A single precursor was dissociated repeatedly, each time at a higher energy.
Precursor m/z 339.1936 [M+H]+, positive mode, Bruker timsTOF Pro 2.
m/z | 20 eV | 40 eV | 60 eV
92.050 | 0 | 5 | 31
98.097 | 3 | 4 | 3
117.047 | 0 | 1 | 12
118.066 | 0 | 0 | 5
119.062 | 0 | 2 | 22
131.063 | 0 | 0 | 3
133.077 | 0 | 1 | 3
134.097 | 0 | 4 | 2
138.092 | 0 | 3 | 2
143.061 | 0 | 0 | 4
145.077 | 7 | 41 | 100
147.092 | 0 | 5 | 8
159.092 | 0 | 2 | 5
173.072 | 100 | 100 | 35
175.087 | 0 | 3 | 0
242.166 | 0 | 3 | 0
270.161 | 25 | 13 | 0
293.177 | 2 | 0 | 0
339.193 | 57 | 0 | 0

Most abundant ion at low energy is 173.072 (C10H9N2O+); at high energy it is 145.077 (C9H9N2+).
Fragments	270.161 C16H20N3O+, 173.072 C10H9N2O+, 145.077 C9H9N2+, 119.062 C7H7N2+, 117.047 C7H5N2+
Formula	C18H22N6O
Smiles	C1CN(Cc2cc(=O)n3c(C)cccc3n2)CCC1Cn1ccnn1
